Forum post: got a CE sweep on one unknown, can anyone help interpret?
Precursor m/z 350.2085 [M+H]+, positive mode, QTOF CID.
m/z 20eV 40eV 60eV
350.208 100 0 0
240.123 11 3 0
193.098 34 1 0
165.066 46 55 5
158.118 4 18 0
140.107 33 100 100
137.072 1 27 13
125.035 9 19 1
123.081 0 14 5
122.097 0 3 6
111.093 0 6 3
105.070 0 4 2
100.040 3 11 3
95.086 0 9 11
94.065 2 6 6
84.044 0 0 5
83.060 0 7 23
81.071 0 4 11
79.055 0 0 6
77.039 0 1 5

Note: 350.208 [C18H28N3O4+] is the top peak at low CE, replaced by 140.107 [C8H14NO+] once the energy is high.
Fragments: 193.098 C10H13N2O2+; 165.066 C8H9N2O2+; 158.118 C8H16NO2+; 140.107 C8H14NO+; 137.072 C7H9N2O+; 125.035 C5H5N2O2+; 123.081 C8H11O+; 100.040 C4H6NO2+
Formula: C18H27N3O4
Smiles: O=C(O)CCC1CCCCN1C(=O)CCc1nc(C2CCCC2)no1
